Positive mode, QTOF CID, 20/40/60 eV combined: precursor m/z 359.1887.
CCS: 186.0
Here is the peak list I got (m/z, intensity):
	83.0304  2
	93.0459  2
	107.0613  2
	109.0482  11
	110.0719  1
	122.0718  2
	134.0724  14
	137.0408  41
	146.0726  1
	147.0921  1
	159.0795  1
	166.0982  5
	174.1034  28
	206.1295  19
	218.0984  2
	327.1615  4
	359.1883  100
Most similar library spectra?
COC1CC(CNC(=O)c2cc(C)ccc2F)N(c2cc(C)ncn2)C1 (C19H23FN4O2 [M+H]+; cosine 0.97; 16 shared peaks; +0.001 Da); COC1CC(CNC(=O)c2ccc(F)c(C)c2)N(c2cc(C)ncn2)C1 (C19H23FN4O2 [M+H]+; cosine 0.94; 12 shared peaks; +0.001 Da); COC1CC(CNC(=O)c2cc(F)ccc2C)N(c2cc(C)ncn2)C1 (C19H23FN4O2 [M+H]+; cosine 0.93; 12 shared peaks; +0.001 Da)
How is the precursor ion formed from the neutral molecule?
[M+H]+
Formulas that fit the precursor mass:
C9H24F2N10OS (-2.5 ppm), C19H23FN4O2 (+2.6 ppm), C12H31N4O4PS (+3.0 ppm), C15H31FO6S (-3.1 ppm), C15H29ClF2N2O3 (-5.7 ppm); 59 CHNOPSFCl formulas within 10 ppm
Neutral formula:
C19H23FN4O2
Give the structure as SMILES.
COC1CC(CNC(=O)c2cccc(C)c2F)N(c2cc(C)ncn2)C1
